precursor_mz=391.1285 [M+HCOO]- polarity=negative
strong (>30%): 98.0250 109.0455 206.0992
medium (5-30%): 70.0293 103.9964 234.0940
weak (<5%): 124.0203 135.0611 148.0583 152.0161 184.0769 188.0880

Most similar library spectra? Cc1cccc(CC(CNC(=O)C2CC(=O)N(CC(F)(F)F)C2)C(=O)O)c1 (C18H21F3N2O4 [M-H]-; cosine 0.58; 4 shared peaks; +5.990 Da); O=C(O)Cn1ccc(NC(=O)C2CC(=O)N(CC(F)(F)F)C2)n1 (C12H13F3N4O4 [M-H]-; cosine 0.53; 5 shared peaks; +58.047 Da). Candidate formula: C16H18F4N2O2. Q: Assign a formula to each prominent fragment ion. 234.0940 C13H13FNO2-; 206.0992 C12H13FNO-; 188.0880 C12H11FN-; 135.0611 C9H8F-; 124.0203 C6H3FNO-; 109.0455 C7H6F-; 98.0250 C4H4NO2-; 70.0293 C3H4NO-. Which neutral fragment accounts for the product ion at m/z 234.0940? C4H6F3NO2. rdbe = 7. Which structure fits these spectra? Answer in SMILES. O=C(NCCCc1cccc(F)c1)C1CC(=O)N(CC(F)(F)F)C1. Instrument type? Bruker timsTOF Pro 2. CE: 60 eV. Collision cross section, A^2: 188.7.
